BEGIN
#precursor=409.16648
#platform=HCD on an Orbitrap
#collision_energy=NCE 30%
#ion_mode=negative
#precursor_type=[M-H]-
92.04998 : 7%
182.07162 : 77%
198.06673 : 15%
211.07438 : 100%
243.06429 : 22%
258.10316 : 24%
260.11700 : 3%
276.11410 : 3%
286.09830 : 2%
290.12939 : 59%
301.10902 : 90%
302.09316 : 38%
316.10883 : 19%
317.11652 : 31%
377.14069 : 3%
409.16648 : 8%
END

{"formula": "C25H22N4O2", "groups": "amide, methoxy, benzene ring, imidazole", "smiles": "COc1ccccc1C1C(C(=O)Nc2ccccc2)=C(C)Nc2nc3ccccc3n21"}
